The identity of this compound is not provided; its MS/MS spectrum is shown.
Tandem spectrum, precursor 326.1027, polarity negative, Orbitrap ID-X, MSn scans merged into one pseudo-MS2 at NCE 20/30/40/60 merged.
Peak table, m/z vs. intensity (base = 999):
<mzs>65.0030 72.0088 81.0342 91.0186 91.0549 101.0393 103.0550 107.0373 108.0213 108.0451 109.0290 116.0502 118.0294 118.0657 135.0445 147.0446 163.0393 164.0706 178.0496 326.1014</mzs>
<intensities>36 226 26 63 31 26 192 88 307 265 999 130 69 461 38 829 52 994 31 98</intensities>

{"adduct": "[M-H]-", "neutral_mass": "327.1107", "formula": "C18H17NO5", "rdbe": "11", "smiles": "O=C(O)C(Cc1ccccc1)NC(=O)C1COc2ccccc2O1"}
